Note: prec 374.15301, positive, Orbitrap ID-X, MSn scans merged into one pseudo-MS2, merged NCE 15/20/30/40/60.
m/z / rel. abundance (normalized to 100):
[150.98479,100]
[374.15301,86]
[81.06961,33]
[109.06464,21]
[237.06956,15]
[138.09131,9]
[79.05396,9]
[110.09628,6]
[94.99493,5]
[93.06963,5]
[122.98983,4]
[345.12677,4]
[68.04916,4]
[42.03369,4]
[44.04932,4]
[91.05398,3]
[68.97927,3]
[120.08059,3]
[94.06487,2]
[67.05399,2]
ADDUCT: [M+H]+
PRECURSOR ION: C19H24N3O3S+
FRAGMENTS: 150.98479 C7H3O2S+; 109.06464 C7H9O+; 81.06961 C6H9+
FORMULA: C19H23N3O3S
GROUPS: amide; secondary amine; piperidine; piperazine; furan; thiophene
SMILES: O=C(c1cc2occc2s1)N1CCN(C(=O)C2CC23CCNCC3)CC1
